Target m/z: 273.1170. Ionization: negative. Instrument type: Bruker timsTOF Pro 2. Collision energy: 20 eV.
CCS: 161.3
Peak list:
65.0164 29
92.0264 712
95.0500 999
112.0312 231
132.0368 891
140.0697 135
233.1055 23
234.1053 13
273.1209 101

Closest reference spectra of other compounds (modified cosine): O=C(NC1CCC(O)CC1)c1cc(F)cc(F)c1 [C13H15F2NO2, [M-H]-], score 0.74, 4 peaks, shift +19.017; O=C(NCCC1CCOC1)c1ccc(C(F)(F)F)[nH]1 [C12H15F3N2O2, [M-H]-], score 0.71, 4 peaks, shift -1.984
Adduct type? [M-H]-
From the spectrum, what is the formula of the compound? C11H16F2N4O2
Looking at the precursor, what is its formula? C11H15F2N4O2-
Assigned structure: n1(C(F)F)cc(NC(=O)NCC2CCCC2O)cn1
